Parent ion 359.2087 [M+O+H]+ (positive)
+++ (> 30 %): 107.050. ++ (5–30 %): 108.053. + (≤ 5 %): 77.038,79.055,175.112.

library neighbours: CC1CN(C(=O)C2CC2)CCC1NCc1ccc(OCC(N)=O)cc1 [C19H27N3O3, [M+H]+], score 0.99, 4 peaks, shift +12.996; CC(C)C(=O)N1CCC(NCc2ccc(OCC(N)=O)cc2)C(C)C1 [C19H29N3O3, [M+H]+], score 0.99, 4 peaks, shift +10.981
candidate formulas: C19H26N4O2 (+2.7 ppm), C16H30ClF3N2 (+4.5 ppm), C12H23FN10O (+7.2 ppm), C16H27F5N2 (-8.6 ppm), C12H31FN6S2 (+8.6 ppm); 33 CHNOPSFCl formulas within 10 ppm
formula: C19H26N4O2
fragments: 107.050 C7H7O+, 77.038 C6H5+
diagnostic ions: 77.038 = phenyl
groups: alcohol, tertiary amine, benzene ring, pyrrolidine
smiles: c1cccc(CN2CCC(O)(Cn3ccnn3)C2)c1OC1CCCC1
instrument: Bruker timsTOF Pro 2
collision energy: 40 eV
ccs: 184.5
